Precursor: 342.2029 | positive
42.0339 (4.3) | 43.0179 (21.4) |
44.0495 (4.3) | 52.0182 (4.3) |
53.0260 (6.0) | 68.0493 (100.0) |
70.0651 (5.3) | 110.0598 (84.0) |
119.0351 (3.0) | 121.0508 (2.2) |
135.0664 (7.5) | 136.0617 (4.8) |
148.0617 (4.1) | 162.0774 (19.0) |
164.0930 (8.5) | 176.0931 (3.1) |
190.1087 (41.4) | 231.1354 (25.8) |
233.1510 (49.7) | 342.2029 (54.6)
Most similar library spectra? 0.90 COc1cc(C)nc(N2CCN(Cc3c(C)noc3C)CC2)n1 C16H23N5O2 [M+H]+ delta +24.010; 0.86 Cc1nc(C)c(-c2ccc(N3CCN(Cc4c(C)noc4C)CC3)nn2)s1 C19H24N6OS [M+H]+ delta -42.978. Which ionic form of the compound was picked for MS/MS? [M+H]+. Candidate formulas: C17H31N3S2 (-0.9 ppm), C12H23F4N7 (+1.5 ppm), C17H23N7O (-2.3 ppm), C19H26F3NO (-3.0 ppm), C11H28ClN7O3 (+4.1 ppm); 16 CHNOPSFCl formulas within 5 ppm. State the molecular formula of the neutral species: C17H23N7O. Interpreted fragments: 233.1510 C11H17N6+, 110.0598 C6H8NO+, 68.0493 C4H6N+. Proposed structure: c12ncnc(N3CCN(Cc4c(C)noc4C)CC3)c1ncn2CC. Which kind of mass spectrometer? Orbitrap ID-X, MSn scans merged into one pseudo-MS2. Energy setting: NCE 20/30/40/60 merged.
